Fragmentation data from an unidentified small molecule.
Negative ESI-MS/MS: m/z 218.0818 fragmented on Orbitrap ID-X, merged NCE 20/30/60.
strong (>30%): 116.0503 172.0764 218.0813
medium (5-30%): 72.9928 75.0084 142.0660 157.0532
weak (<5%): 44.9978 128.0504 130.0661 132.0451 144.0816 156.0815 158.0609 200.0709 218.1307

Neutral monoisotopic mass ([M-H]-): 218.0818 + 1.0073 = 219.0891 Da
Filtering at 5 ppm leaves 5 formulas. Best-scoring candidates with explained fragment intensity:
C10H15F2NS -1.1 ppm, 10%
C12H13NO3 -2.1 ppm, 100%
C6H14N5O2P +2.6 ppm, 55%
m/z 72.9928 unexplained by C6H14N5O2P; explained by C12H13NO3 as C2HO3-.
C12H13NO3 (-2.1 ppm, RDBE 7) gives the best fit to the product ions.
Fragment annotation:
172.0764 C11H10NO-, loss of formic acid (or H2O + CO) (CH2O2)
157.0532 C10H7NO-, loss of C2H5O2
156.0815 C11H10N-, loss of CH2O3
142.0660 C10H8N-, loss of C2H4O3
116.0503 C8H6N-, loss of C4H6O3
75.0084 C2H3O3-, loss of C10H9N
72.9928 C2HO3-, loss of C10H11N
Substructures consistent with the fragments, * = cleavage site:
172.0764 *C(O)C(C)c1c[nH]c2ccccc12
157.0532 *C(O)C(*)c1c[nH]c2ccccc12
156.0815 *C(*)C(C)c1c[nH]c2ccccc12
142.0660 *C(C)c1c[nH]c2ccccc12
Q: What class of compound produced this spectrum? Indoles
Taken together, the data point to CC(c1c[nH]c2ccccc12)C(O)C(=O)O (C12H13NO3).
